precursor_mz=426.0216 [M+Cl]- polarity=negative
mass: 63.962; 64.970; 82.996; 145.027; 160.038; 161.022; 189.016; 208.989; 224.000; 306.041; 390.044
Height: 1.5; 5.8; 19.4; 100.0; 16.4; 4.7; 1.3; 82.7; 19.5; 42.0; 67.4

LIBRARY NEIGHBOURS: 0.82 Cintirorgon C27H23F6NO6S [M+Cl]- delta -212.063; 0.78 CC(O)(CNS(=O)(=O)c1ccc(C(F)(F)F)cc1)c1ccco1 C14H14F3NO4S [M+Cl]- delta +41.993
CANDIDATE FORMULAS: C16H16F3NO3S2 (-0.4 ppm), C8H18ClF4N5O2S2 (-1.2 ppm), C13H8F2N9O2P (+3.9 ppm); 93 CHNOPSFCl formulas within 5 ppm
FORMULA: C16H16F3NO3S2
PRECURSOR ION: C16H16ClF3NO3S2-
SMILES: c1ccc(S(=O)(=O)NCC(O)(c2cccs2)C2CC2)cc1C(F)(F)F
INSTRUMENT: Orbitrap ID-X, MSn scans merged into one pseudo-MS2
COLLISION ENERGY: merged NCE 15/20/40/60
